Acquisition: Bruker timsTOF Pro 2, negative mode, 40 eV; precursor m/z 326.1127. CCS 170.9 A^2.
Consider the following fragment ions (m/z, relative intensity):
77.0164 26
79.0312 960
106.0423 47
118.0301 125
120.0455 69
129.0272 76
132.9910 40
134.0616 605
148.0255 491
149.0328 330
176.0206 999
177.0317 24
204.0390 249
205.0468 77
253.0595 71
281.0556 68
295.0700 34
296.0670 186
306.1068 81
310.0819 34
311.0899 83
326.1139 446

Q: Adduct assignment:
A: [M-H]-
Q: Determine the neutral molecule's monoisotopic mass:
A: 327.1195
Q: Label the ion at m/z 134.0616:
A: C8H8NO-
Q: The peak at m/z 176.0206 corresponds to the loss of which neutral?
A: C9H12NO
Q: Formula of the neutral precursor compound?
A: C15H16F3N3O2
Q: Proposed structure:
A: COc1cccc(CN(C)C(=O)c2[nH]nc(C(F)(F)F)c2C)c1
